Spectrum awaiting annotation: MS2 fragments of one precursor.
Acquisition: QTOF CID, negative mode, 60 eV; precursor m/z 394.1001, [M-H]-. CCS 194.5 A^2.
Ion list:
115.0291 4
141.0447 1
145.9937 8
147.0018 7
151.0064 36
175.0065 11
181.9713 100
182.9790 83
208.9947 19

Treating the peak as [M-H]- leaves a neutral of 394.1001 + 1.0073 = 395.1074 Da.
Neutral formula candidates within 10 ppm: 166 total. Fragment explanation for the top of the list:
C13H19F2N5O5S -0.3 ppm, 100%
C18H22ClN3O3S +0.9 ppm, 100%
C19H17F4N3S -1.4 ppm, 100%
C18H20Cl2FN5 -1.5 ppm, 100%
While C18H22ClN3O3S and C19H17F4N3S explain an equal share of the peaks, the assignment goes to C18H22ClN3O3S (+0.9 ppm, RDBE 9).
Reading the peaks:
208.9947 C9H6ClN2S-, loss of C9H15NO3
182.9790 C7H4ClN2S-, loss of C11H17NO3
181.9713 C7H3ClN2S-, loss of C11H18NO3
151.0064 C7H4ClN2-, loss of C11H17NO3S
147.0018 C7H3N2S-, loss of C11H18ClNO3
115.0291 C7H3N2-, loss of C11H18ClNO3S
Candidate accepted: CCOC(=O)C1CCN(C(=O)C(C)Sc2nc3ccc(Cl)cc3[nH]2)CC1, C18H22ClN3O3S.
